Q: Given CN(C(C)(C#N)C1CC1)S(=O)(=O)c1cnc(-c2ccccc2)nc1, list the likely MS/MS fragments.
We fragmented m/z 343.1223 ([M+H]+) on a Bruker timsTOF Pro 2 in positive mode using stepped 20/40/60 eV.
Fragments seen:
104.050:402[C7H6N+] 117.997:94 128.050:111 129.057:60 145.077:46 155.061:161[C10H7N2+] 156.069:235[C10H8N2+] 173.072:50 221.039:117[C10H9N2O2S+] 250.066:999[C11H12N3O2S+] 316.113:114[C16H18N3O2S+] 343.123:948[C17H19N4O2S+]
